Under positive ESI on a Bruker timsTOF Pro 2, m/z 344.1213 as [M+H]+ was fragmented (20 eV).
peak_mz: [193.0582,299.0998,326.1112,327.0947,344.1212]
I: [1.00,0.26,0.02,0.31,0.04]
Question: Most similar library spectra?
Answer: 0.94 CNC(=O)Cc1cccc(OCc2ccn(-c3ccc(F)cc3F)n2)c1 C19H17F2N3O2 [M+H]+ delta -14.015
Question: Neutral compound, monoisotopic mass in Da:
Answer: 343.1132
Question: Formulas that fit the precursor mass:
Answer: C18H15F2N3O2 (+2.3 ppm), C11H21NO11 (+7.5 ppm), C15H19F2N3O2S (-7.5 ppm); 69 CHNOPSFCl formulas within 10 ppm
Question: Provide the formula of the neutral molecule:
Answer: C18H15F2N3O2
Question: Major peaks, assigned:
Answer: 327.0947 C18H13F2N2O2+; 299.0998 C17H13F2N2O+; 193.0582 C10H7F2N2+
Question: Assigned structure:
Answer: NC(=O)Cc1cccc(OCc2ccn(-c3c(F)cccc3F)n2)c1
